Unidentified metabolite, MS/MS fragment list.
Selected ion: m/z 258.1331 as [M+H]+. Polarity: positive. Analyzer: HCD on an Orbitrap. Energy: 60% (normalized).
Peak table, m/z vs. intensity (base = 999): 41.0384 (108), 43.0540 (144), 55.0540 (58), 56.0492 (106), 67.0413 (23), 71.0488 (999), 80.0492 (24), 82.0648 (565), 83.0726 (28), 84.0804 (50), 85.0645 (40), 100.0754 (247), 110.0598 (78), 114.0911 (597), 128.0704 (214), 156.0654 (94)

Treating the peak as [M+H]+ leaves a neutral of 258.1331 - 1.0073 = 257.1258 Da.
Neutral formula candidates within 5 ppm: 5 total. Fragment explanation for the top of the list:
C10H21F2NO2S -1.1 ppm, 70%
C12H19NO5 -1.9 ppm, 100%
C8H15F4N5 -2.1 ppm, 32%
C13H20FNOS +3.3 ppm, 91%
Discriminating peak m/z 128.0704: C12H19NO5 explains as C6H10NO2+; C13H20FNOS has no candidate.
Fragments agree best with C12H19NO5, which has 4 rings plus double bonds and a -1.9 ppm error.
What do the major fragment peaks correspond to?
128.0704 C6H10NO2+, loss of C6H10O3
114.0911 C6H12NO+, loss of C6H8O4
100.0754 C5H10NO+, loss of C7H10O4
82.0648 C5H8N+, loss of C7H12O5
71.0488 C4H7O+, loss of C8H13NO4
Rough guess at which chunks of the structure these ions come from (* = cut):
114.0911 *N1CCCC1(*)COC
71.0488 *C1CCCO1
What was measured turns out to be O=C(O)C1(COC)CCCN1C(=O)C1CCCO1, i.e. C12H19NO5.
